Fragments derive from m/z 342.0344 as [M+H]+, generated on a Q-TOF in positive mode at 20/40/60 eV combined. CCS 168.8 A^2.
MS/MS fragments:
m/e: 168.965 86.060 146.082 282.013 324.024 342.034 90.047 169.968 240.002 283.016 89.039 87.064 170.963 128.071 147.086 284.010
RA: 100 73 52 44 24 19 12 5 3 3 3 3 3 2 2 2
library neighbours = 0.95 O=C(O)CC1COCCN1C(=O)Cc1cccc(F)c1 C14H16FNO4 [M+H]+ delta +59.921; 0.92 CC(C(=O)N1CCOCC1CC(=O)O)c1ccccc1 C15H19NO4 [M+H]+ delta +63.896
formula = C14H16BrNO4
fragments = 324.024 C14H15BrNO3+; 282.013 C12H13BrNO2+; 168.965 C7H6Br+; 146.082 C6H12NO3+; 86.060 C4H8NO+
smiles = O=C(O)CC1COCCN1C(=O)Cc1ccc(Br)cc1
